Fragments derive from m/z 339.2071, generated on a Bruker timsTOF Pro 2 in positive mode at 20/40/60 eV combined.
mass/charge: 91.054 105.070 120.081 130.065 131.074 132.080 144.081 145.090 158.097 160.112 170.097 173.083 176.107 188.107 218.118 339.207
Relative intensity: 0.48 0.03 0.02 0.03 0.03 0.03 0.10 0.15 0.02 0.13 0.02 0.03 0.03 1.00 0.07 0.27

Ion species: [M+H]+. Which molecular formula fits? C21H26N2O2. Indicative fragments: 91.054 = benzyl/tropylium. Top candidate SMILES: Cc1cc(C)cc(NC(=O)CC2CN(Cc3ccccc3)CCO2)c1.
